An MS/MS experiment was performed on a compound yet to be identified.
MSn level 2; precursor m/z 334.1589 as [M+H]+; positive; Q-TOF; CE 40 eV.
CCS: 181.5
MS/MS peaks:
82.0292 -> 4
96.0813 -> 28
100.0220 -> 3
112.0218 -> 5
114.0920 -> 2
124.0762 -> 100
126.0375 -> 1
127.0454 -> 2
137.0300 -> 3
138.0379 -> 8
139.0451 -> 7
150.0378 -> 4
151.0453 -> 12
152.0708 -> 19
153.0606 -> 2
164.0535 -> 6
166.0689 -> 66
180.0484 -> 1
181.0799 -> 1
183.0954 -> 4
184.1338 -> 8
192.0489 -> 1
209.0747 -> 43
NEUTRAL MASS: 333.1511
PRECURSOR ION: C17H24N3O2S+
FRAGMENTS: 209.0747 C10H13N2OS+; 166.0689 C9H12NS+; 124.0762 C7H10NO+
FORMULA: C17H23N3O2S
RDBE: 8
GROUPS: amide, piperidine, thiazole
SMILES: Cc1cnc(C2CCN(C(=O)c3oc(C(C)C)nc3C)CC2)s1
